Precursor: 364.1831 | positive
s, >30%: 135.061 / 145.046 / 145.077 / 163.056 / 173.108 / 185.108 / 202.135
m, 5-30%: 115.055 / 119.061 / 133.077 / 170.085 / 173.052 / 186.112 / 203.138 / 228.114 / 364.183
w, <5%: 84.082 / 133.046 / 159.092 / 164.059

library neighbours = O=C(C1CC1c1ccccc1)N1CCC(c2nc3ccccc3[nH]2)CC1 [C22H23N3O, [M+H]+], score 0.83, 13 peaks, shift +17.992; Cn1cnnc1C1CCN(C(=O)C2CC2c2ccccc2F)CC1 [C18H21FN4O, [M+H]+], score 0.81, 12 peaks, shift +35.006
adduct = [M+H]+
formula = C22H22FN3O
fragments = 228.114 C13H14N3O+; 163.056 C10H8FO+; 159.092 C10H11N2+; 145.046 C10H6F+; 135.061 C9H8F+; 133.046 C9H6F+; 84.082 C5H10N+
diagnostic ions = 84.082 = tetrahydropyridinium (piperidine type)
groups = amide; benzene ring; piperidine; imidazole; aryl fluoride
smiles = O=C(C1CC1c1ccc(F)cc1)N1CCCC(c2nc3ccccc3[nH]2)C1
instrument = Bruker timsTOF Pro 2
collision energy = 40 eV
ccs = 188.6
